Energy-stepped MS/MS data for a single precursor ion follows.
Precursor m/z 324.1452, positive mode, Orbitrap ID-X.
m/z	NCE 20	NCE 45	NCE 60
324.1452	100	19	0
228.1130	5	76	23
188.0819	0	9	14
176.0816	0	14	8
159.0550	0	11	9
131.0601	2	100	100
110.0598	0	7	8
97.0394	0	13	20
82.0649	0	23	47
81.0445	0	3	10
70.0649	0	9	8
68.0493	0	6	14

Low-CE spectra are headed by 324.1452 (C17H18N5O2+); high-CE spectra are headed by 131.0601 (C8H7N2+).
Which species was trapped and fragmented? [M+H]+
Propose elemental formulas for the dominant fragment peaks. 228.1130 C13H14N3O+; 188.0819 C10H10N3O+; 176.0816 C9H10N3O+; 159.0550 C9H7N2O+; 131.0601 C8H7N2+; 97.0394 C4H5N2O+; 82.0649 C5H8N+; 68.0493 C4H6N+
Deduce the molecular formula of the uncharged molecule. C17H17N5O2
In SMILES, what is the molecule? O=C(Cn1cnc2ccccc21)N1CCC(Oc2cnccn2)C1
